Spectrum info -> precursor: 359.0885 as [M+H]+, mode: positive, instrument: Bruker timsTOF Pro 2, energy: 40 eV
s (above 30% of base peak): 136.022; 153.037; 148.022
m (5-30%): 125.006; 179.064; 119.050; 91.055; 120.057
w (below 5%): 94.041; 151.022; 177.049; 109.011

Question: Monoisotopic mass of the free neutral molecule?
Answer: 358.0810
Question: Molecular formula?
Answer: C18H18N2O2S2
Question: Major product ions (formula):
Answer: 153.037 C8H9OS+, 148.022 C8H6NS+, 136.022 C7H6NS+
Question: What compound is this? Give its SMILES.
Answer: CC(Sc1ccc(O)cc1)C(=O)N(C)Cc1nc2ccccc2s1
